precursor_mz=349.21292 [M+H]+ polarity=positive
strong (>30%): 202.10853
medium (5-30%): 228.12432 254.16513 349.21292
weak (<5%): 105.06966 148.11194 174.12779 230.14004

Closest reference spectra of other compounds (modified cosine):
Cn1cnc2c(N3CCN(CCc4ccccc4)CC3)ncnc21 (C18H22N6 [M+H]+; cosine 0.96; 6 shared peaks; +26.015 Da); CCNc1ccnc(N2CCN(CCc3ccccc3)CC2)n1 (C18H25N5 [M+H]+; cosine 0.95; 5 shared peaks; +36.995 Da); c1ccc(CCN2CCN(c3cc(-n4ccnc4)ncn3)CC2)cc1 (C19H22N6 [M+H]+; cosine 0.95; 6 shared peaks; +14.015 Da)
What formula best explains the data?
C20H24N6
What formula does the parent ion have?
C20H25N6+
Functional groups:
tertiary amine; benzene ring; piperazine; pyrazole; pyrimidine
SMILES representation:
Cc1nc(N2CCN(CCc3ccccc3)CC2)cc(-n2cccn2)n1
Instrument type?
Orbitrap ID-X
Energy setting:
30% (normalized)
